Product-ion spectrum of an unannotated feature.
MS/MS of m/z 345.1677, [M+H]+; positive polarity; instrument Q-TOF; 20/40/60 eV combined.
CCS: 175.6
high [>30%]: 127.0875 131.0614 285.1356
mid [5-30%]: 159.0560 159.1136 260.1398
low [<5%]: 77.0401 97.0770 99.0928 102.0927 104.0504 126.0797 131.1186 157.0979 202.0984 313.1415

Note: [M+H]+ assumed; M = 345.1677 - 1.0073 = 344.1604 Da.
10 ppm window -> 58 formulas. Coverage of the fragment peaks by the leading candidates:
C13H21FN6O4 -1.2 ppm, 94%
C16H20N6O3 +2.1 ppm, 100%
C11H21ClN10O +4.6 ppm, 97%
C14H17FN10 -5.1 ppm, 95%
C10H21N10O2P +5.1 ppm, 100%
Candidate C16H20N6O3 preferred (+2.1 ppm, RDBE 10); candidates such as C10H21N10O2P achieve the same coverage only with more heteroatom kinds.
Taking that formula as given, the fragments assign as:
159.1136 C7H15N2O2+, loss of C9H6N4O
127.0875 C6H11N2O+, loss of C10H10N4O2
104.0504 C7H6N+, loss of C9H15N5O3
99.0928 C5H11N2+, loss of C11H10N4O3
The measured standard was 1-(2-methoxyethyl)-4-{2-[4-(1H-1,2,3,4-tetrazol-1-yl)phenyl]acetyl}piperazin-2-one (C16H20N6O3), SMILES n1cn(-c2ccc(CC(=O)N3CCN(CCOC)C(=O)C3)cc2)nn1.
